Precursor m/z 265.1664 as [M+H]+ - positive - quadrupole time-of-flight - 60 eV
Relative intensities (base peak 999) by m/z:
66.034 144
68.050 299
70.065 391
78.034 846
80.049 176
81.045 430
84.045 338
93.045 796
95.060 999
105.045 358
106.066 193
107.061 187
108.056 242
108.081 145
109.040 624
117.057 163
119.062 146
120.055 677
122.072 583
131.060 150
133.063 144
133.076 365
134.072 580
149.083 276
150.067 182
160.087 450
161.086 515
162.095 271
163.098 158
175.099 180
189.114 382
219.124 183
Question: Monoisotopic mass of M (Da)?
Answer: 264.1586
Question: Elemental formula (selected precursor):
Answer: C13H21N4O2+
Question: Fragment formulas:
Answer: 122.072 C6H8N3+; 120.055 C6H6N3+; 95.060 C5H7N2+; 93.045 C5H5N2+; 78.034 C5H4N+
Question: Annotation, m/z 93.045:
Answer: C5H5N2+
Question: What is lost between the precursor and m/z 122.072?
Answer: C7H13NO2
Question: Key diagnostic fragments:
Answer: 70.065 = pyrrolinium (proline/pyrrolidine immonium)
Question: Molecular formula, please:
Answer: C13H20N4O2
Question: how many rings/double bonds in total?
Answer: 6
Question: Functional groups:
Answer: alcohol; aniline nitrogen; pyrrolidine; pyrimidine
Question: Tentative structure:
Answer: Cc1cnc(N2CCC(O)C2)nc1N1CCC(O)C1
